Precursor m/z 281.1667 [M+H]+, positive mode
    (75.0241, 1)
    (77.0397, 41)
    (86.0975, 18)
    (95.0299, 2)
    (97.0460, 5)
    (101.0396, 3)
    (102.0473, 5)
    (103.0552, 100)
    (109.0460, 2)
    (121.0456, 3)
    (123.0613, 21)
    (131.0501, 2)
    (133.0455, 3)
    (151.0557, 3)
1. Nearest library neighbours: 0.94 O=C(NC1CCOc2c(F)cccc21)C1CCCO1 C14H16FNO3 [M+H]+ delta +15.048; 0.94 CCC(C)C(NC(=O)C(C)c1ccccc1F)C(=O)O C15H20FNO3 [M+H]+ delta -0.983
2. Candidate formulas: C8H21FN8S (+0.1 ppm), C15H21FN2O2 (+2.6 ppm), C10H22ClFN6 (+5.6 ppm), C8H18F2N8O (+8.1 ppm), C12H25FN2O2S (-9.5 ppm); 13 CHNOPSFCl formulas within 10 ppm
3. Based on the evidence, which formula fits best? C15H21FN2O2
4. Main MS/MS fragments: 151.0557 C9H8FO+; 123.0613 C8H8F+; 97.0460 C6H6F+; 86.0975 C5H12N+
5. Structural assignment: CCN(CC)CC(=O)NC1CCOc2c(F)cccc21
6. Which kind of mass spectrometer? Bruker timsTOF Pro 2
7. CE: 60 eV
8. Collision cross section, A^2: 170.3
